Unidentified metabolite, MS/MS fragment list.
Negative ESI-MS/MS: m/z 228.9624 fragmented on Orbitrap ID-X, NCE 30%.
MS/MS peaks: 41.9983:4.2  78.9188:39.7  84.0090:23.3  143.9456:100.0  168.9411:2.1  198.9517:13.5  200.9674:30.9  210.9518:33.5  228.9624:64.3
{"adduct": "[M-H]-", "formula": "C7H7BrN2O2", "smiles": "O=C1NCC(O)n2cc(Br)cc21", "name": "Mukanadin C", "reported_from": "Agelas nakamurai"}
